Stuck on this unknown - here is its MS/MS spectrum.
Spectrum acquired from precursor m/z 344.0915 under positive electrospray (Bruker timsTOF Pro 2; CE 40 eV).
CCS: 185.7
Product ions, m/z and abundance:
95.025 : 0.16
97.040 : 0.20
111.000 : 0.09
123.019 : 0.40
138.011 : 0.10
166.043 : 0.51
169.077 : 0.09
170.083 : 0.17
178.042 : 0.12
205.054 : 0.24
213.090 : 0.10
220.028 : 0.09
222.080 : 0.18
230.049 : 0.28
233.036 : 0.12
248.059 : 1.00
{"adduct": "[M+H]+", "formula": "C16H14ClN5O2", "smiles": "CCc1c(NC(=O)c2ccc(=O)[nH]n2)cnn1-c1cccc(Cl)c1", "name": "N-[1-(3-chlorophenyl)-5-ethyl-1H-pyrazol-4-yl]-6-oxo-1,6-dihydropyridazine-3-carboxamide"}
